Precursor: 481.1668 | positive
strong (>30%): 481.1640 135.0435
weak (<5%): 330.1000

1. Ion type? [M]+
2. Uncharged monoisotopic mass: 481.1678
3. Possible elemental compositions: C25H24F5NO3 (-0.6 ppm), C33H23NO3 (-0.9 ppm), C21H31F3NO4PS (+2.1 ppm), C17H26ClF2N7O5 (+4.5 ppm); 143 CHNOPSFCl formulas within 5 ppm
4. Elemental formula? C33H23NO3
5. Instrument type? Orbitrap ID-X
6. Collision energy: 20% (normalized)
